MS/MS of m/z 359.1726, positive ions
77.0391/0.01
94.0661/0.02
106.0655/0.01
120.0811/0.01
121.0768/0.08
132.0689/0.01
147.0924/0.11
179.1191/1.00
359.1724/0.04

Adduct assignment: [M+H]+
Possible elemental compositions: C13H25F3N4O2S (+0.8 ppm), C21H21F3N2 (-1.0 ppm), C18H28ClFN2S (+2.1 ppm), C18H22N4O4 (+3.4 ppm), C16H30ClF2O2P (+3.7 ppm); 65 CHNOPSFCl formulas within 10 ppm
Which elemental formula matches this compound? C18H22N4O4
Major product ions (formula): 179.1191 C10H15N2O+; 147.0924 C9H11N2+; 121.0768 C7H9N2+
Structure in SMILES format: COCCn1cc2c(n1)C(NC(=O)c1ccc(C(=O)O)c(C)n1)CCC2
Instrument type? Bruker timsTOF Pro 2
Which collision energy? stepped 20/40/60 eV
